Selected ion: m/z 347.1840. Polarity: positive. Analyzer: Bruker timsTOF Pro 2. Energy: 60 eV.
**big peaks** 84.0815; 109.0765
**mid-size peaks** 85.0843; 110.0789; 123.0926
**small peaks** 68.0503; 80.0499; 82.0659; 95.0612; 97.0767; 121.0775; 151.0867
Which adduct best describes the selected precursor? [M+H]+
Predicted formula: C16H22N6O3
Which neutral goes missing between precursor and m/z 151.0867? C8H12N4O2
Structural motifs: carboxylic acid, amide, piperidine, pyrazole
Which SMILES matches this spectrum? c1c(C(=O)O)nnn1C1CCCN(C(=O)CCc2cn(C)nc2C)C1
Name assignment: 1-{1-[3-(1,3-dimethyl-1H-pyrazol-4-yl)propanoyl]piperidin-3-yl}-1H-1,2,3-triazole-4-carboxylic acid
